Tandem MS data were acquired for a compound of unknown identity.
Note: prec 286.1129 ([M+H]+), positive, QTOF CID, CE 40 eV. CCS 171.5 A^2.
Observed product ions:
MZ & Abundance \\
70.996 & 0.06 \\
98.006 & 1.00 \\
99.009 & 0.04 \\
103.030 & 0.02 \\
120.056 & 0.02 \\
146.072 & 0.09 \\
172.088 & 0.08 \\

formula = C14H15N5S
smiles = N#Cc1ccc(N2CCN(Cc3cncs3)CC2)nc1
name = 6-{4-[(1,3-thiazol-5-yl)methyl]piperazin-1-yl}pyridine-3-carbonitrile
